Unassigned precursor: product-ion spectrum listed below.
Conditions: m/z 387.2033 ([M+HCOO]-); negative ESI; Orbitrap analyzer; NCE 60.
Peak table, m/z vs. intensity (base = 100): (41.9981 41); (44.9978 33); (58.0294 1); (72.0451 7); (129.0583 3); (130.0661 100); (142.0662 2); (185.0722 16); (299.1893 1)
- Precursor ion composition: C20H27N4O4-
- Fragment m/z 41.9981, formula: CNO-
- Which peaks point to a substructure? 41.9981 = cyanate
- Elemental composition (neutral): C19H26N4O2
- Can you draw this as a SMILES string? CC(=O)N(C)C1CCN(C(=O)NCCc2cccc3[nH]ccc23)CC1
